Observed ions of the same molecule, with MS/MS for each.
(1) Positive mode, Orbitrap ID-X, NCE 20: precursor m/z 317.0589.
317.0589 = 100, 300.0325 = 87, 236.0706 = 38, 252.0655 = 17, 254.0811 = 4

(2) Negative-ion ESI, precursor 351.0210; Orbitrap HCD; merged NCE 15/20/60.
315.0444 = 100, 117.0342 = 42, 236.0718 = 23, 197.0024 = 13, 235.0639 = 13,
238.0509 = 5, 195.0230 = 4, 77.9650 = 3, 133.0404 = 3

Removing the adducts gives 316.0516 from 317.0589 as [M+H]+, 316.0516 from 351.0210 as [M+Cl]-.
- Elemental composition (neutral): C15H12N2O4S
- Note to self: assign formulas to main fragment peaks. from the [M+H]+ precursor, 300.0325 C15H10NO4S+; 236.0706 C15H10NO2+
- Propose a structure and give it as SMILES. NS(=O)(=O)c1ccc(Nc2cc(=O)oc3ccccc23)cc1
